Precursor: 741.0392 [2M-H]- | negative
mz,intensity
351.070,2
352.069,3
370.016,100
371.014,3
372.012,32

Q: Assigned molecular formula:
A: C15H14ClNO6S
Q: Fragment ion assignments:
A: 370.016 C15H13ClNO6S-
Q: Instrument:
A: Bruker timsTOF Pro 2
Q: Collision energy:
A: 20 eV
Q: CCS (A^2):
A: 247.8
